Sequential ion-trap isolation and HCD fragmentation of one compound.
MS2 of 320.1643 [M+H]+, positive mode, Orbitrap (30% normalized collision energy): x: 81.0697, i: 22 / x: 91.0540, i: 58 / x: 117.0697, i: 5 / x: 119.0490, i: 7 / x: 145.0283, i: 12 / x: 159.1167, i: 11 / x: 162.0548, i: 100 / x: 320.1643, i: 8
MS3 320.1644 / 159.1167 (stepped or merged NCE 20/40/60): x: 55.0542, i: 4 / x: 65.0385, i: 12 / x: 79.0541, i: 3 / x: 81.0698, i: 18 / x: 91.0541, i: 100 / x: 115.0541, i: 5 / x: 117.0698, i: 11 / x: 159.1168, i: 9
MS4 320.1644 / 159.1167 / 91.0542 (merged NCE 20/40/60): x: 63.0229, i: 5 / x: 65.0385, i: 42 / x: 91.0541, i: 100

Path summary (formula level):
C21H22NO2+, minus C9H7NO2 gives C12H15+, minus C5H8 gives C7H7+
{"formula": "C21H21NO2", "smiles": "O=C(NCC1(c2ccccc2)CCCC1)c1cc2ccccc2o1"}
